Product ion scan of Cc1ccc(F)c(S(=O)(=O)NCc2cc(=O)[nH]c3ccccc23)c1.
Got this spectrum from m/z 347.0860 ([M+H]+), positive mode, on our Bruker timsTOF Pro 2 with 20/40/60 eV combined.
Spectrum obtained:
109.0451 3
118.0653 6
128.0497 20
130.0657 17
145.0528 2
145.0766 6
146.0607 6
155.0608 21
172.0636 5
173.0718 64
347.0865 100
